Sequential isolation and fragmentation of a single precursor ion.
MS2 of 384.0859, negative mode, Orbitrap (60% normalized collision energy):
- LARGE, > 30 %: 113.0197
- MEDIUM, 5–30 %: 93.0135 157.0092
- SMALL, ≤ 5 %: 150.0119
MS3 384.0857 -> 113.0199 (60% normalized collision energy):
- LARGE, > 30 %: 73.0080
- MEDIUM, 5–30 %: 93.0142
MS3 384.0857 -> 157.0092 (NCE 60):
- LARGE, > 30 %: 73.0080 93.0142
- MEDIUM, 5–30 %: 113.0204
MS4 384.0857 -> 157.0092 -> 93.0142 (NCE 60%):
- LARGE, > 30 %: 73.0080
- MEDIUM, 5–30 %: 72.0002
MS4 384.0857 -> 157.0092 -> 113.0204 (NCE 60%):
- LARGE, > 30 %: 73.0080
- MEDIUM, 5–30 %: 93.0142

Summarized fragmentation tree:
C18H14F4NO4- -(C12H11F2NO4)-> C6H3F2-
C18H14F4NO4- -(C8H12F3NO3)-> C10H2FO- -(C4O)-> C6H2F-
Adduct	[M-H]-
Formula	C18H15F4NO4
Smiles	O=C(NCCOCCOC(=O)c1ccc(F)c(F)c1)c1ccc(F)c(F)c1
